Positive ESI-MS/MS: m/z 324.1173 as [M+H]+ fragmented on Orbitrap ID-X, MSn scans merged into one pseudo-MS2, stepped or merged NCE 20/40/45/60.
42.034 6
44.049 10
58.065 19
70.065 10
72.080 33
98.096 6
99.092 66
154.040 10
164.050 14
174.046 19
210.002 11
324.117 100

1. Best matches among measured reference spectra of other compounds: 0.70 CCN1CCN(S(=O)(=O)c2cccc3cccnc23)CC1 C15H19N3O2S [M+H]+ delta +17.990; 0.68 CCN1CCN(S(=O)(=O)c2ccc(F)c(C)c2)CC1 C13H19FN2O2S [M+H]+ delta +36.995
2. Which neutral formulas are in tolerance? C15H18FN3O2S (-1.1 ppm), C15H15F6N (-2.6 ppm), C9H18ClN7O4 (-2.6 ppm), C10H13N9O4 (+3.0 ppm), C8H15F2N9OS (+3.7 ppm); 29 CHNOPSFCl formulas within 5 ppm
3. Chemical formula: C15H18FN3O2S
4. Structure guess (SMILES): CC1CNCCCN1S(=O)(=O)c1cccc2cncc(F)c12
5. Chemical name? Ripasudil
